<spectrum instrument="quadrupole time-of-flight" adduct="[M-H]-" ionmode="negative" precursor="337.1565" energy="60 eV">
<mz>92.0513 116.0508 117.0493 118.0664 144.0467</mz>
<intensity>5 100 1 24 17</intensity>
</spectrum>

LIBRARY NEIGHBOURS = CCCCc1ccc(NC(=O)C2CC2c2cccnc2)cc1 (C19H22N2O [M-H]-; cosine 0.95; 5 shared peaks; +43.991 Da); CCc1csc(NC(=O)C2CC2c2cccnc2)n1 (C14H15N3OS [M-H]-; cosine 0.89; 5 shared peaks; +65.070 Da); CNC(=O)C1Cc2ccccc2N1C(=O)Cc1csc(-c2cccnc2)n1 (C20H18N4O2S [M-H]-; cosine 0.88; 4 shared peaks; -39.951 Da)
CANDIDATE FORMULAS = C20H22N2O3 (+2.2 ppm), C7H22ClF3N10 (-9.4 ppm), C25H22O (-9.7 ppm); 45 CHNOPSFCl formulas within 10 ppm
FORMULA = C20H22N2O3
SMILES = CCOC(=O)CCc1ccc(NC(=O)C2CC2c2cccnc2)cc1
